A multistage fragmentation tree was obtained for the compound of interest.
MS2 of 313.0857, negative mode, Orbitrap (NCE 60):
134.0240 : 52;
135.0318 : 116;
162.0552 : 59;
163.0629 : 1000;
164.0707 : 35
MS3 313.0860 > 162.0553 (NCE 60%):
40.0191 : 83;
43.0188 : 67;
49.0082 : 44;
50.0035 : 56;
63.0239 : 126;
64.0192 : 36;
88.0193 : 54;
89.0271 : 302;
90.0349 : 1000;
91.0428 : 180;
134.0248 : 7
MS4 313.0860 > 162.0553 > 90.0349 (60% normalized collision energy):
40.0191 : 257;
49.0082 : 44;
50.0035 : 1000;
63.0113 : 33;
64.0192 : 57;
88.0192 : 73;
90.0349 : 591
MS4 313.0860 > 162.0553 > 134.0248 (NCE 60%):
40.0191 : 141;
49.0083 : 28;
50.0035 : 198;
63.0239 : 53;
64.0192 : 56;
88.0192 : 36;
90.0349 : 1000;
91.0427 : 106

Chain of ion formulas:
C13H17N2O5S- -(C4H9NO3S)-> C9H8NO2- -(C3H4O2)-> C6H4N-
C13H17N2O5S- -(C4H9NO3S)-> C9H8NO2- -(C2H4)-> C7H4NO2-
Selected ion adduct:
[M-H]-
Write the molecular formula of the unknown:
C13H18N2O5S
Suggested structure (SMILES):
C1CN(S(=O)(=O)Nc2ccc(C(=O)OCC)cc2)CCO1
